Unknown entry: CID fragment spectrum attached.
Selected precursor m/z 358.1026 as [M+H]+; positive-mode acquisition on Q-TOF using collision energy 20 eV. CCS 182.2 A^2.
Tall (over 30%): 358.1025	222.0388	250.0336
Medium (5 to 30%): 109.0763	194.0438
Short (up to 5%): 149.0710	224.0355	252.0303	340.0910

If [M+H]+ is correct, the neutral compound is 358.1026 - 1.0073 = 357.0953 Da.
Elemental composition C18H16FN3O2S (+1.7 ppm, RDBE 12), picked from 102 formulas within 10 ppm.
Top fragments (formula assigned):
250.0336 C12H9FNO2S+, loss of C6H8N2
222.0388 C11H9FNOS+, loss of C7H8N2O
194.0438 C10H9FNS+, loss of C8H8N2O2
149.0710 C8H9N2O+, loss of C10H8FNOS
109.0763 C6H9N2+, loss of C12H8FNO2S
Q: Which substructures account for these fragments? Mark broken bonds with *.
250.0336 *C(=O)Cn1c(-c2ccc(F)cc2)c(C)sc1=O
222.0388 *Cn1c(-c2ccc(F)cc2)c(C)sc1=O
149.0710 *CC(=O)Nc1ncccc1C
109.0763 *Nc1ncccc1C
Identified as Cc1cccnc1NC(=O)Cn1c(-c2ccc(F)cc2)c(C)sc1=O (molecular formula C18H16FN3O2S).
